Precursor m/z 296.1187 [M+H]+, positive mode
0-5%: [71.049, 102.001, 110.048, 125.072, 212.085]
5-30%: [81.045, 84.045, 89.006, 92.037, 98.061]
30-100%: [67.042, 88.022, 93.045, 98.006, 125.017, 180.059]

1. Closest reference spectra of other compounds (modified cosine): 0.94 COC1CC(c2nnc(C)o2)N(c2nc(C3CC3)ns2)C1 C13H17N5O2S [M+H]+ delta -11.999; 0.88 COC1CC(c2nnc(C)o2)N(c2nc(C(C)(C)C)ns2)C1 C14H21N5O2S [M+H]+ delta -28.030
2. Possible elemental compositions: C17H14FN3O (-2.3 ppm), C12H17N5O2S (+3.8 ppm), C19H18ClN (-4.6 ppm), C6H17ClF3N7O (-7.1 ppm), C11H21NO6S (+8.4 ppm); 32 CHNOPSFCl formulas within 10 ppm
3. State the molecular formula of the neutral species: C12H17N5O2S
4. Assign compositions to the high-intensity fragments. 125.017 C5H5N2S+; 98.006 C4H4NS+; 67.042 C4H5N+
5. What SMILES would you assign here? CCc1nsc(N2CC(OC)CC2c2nnc(C)o2)n1
6. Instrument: Bruker timsTOF Pro 2
7. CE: 60 eV
8. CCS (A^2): 164.7
